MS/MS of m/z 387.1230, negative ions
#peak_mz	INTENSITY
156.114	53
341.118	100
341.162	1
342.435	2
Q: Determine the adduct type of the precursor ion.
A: [M+HCOO]-
Q: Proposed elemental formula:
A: C15H20ClFN4O2
Q: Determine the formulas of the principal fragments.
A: 341.118 C15H19ClFN4O2-; 156.114 C7H14N3O-
Q: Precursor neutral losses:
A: CH2O2 (formic acid from the adduct) to 341.118
Q: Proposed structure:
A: CN(C)C(=O)N1CCN(C(=O)NCc2ccc(Cl)cc2F)CC1
Q: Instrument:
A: Bruker timsTOF Pro 2
Q: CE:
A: 20 eV
Q: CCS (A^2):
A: 205.7
